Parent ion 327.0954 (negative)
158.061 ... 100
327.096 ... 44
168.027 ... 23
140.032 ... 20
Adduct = [M-H]-
Neutral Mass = 328.1023
Formula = C18H14F2N2O2
Name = N-[(3,4-difluorophenyl)methyl]-2-methyl-1-oxo-1,2-dihydroisoquinoline-3-carboxamide
Smiles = Cn1c(C(=O)NCc2ccc(F)c(F)c2)cc2ccccc2c1=O
Instrument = Bruker timsTOF Pro 2
Collision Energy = 20 eV
Ccs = 176.9
